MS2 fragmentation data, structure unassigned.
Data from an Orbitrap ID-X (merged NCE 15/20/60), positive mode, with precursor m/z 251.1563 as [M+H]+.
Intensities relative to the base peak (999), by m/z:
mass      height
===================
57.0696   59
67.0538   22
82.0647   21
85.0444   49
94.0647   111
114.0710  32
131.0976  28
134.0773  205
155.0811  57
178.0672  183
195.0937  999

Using [M+H]+, the arithmetic 251.1563 - 1.0073 gives 250.1490 Da for M.
Considering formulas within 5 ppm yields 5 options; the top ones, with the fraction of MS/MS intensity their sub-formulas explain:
C16H23Cl +0.8 ppm, 5%
C11H20F2N2O2 -1.0 ppm, 90%
C12H24FO2P -3.1 ppm, 64%
C14H19FN2O +3.5 ppm, 18%
With C11H20F2N2O2, the peak at m/z 134.0773 becomes C6H10F2N+; with C12H24FO2P it stays unassigned.
Given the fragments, C11H20F2N2O2 is the most plausible formula (-1.0 ppm; RDBE 2).
Top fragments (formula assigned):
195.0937 C7H13F2N2O2+, loss of butene (C4H8)
178.0672 C7H10F2NO2+, loss of C4H11N
155.0811 C7H11N2O2+, loss of C4H10F2
134.0773 C6H10F2N+, loss of C5H11NO2
94.0647 C6H8N+, loss of C5H13F2NO2
85.0444 C5H6F+, loss of C6H15FN2O2
57.0696 C4H9+, loss of C7H12F2N2O2; butyl cation
These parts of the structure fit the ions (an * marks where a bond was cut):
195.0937 *OC(=O)N1CCC(CN)C(F)(F)C1
57.0696 *C(C)(C)C
Assigned: TERT-BUTYL 4-(AMINOMETHYL)-3,3-DIFLUOROPIPERIDINE-1-CARBOXYLATE / C11H20F2N2O2 / CC(C)(C)OC(=O)N1CCC(CN)C(F)(F)C1
